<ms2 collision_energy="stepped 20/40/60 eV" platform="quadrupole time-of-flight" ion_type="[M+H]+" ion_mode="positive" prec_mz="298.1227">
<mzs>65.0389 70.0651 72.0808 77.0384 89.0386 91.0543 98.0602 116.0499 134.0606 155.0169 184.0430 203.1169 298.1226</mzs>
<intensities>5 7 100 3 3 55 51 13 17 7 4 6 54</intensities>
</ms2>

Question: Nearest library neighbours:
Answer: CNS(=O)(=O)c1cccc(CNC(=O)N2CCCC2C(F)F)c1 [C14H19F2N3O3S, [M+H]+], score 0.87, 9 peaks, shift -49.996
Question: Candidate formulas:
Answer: C21H15NO (+0.2 ppm), C13H19N3O3S (+2.4 ppm), C16H15F4N (+4.6 ppm), C14H12FN7 (+5.4 ppm), C14H20NO4P (+8.2 ppm); 31 CHNOPSFCl formulas within 10 ppm
Question: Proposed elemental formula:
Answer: C13H19N3O3S
Question: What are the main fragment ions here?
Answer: 134.0606 C8H8NO+; 116.0499 C8H6N+; 98.0602 C5H8NO+; 91.0543 C7H7+; 72.0808 C4H10N+
Question: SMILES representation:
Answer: C1CCN(C(=O)NCc2cccc(S(=O)(=O)NC)c2)C1
Question: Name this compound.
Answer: N-{[3-(methylsulfamoyl)phenyl]methyl}pyrrolidine-1-carboxamide
